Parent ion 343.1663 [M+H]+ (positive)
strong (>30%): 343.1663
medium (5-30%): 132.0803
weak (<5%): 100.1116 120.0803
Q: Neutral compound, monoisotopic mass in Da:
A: 342.1593
Q: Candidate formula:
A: C20H18N6
Q: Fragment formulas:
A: 132.0803 C9H10N+; 120.0803 C8H10N+
Q: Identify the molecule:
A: 2-(1-{1-phenyl-1H-pyrazolo[3,4-d]pyrimidin-4-yl}pyrrolidin-3-yl)pyridine
Q: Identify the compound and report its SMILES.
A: c1ccc(-n2ncc3c(N4CCC(c5ccccn5)C4)ncnc32)cc1
Q: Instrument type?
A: Orbitrap ID-X
Q: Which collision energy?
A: 20% (normalized)
